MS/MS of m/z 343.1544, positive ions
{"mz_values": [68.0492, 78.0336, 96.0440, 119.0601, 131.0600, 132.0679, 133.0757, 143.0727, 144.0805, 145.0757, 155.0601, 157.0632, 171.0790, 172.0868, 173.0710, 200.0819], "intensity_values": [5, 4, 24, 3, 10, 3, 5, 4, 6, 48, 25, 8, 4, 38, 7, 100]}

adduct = [M+H]+
candidate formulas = C21H26S2 (-1.4 ppm), C10H20F2N6O5 (+2.3 ppm), C21H18N4O (-2.7 ppm), C12H26N2O7S (+3.1 ppm); 26 CHNOPSFCl formulas within 5 ppm
formula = C21H18N4O
precursor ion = C21H19N4O+
fragments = 200.0819 C11H10N3O+; 172.0868 C10H10N3+; 157.0632 C9H7N3+; 155.0601 C10H7N2+; 144.0805 C10H10N+
smiles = CCc1c(C(=O)Nc2cccc3ccccc23)cnn1-c1ccccn1
instrument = Orbitrap ID-X
collision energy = NCE 60%
